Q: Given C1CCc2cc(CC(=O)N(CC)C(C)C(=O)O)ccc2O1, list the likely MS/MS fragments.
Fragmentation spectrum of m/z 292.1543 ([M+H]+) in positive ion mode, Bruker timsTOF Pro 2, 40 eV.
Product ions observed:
[72.0810,18%] (C4H10N+)
[91.0549,8%] (C7H7+)
[118.0870,9%] (C5H12NO2+)
[119.0499,15%] (C8H7O+)
[147.0812,100%] (C10H11O+)
